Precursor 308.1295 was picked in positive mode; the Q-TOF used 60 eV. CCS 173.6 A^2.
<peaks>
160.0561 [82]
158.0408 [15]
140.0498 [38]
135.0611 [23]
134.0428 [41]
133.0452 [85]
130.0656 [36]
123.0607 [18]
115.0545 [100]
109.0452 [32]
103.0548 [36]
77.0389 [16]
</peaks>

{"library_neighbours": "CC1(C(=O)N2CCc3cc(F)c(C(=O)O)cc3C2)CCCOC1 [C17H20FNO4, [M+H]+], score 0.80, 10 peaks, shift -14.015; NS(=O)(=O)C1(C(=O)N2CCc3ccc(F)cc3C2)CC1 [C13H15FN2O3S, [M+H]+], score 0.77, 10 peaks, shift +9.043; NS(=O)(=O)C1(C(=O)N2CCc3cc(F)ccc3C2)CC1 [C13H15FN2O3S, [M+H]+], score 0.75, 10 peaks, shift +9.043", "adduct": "[M+H]+", "candidate_formulas": "C8H20ClF2N5O3 (-0.2 ppm), C16H18FNO4 (+0.8 ppm), C11H18F5NO3 (+5.0 ppm), C6H20Cl2FN9 (+6.3 ppm), C13H18N5O2P (+7.9 ppm); 35 CHNOPSFCl formulas within 10 ppm", "formula": "C16H18FNO4", "precursor_ion": "C16H19FNO4+", "diagnostic_ions": "109.0452 = fluorobenzyl; 77.0389 = phenyl", "smiles": "O=C(O)c1cc2c(cc1F)CCN(C(=O)C1CCOCC1)C2"}
